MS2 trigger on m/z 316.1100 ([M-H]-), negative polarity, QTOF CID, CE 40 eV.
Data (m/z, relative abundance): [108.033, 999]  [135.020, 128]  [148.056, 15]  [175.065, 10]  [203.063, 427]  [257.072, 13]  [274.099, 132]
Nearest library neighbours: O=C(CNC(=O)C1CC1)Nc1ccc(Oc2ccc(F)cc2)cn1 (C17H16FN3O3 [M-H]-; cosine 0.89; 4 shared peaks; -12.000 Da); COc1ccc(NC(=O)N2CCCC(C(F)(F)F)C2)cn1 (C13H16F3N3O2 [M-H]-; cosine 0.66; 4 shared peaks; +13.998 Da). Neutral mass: 317.1176. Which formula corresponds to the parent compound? C16H16FN3O3. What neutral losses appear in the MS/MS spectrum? C2H2O (ketene) to 274.099. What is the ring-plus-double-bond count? 10. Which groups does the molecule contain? amide; benzene ring; pyridine; aryl fluoride. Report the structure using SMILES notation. CC(=O)NC(C)C(=O)Nc1ccc(Oc2ccc(F)cc2)cn1. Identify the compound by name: 2-acetamido-N-[5-(4-fluorophenoxy)pyridin-2-yl]propanamide.
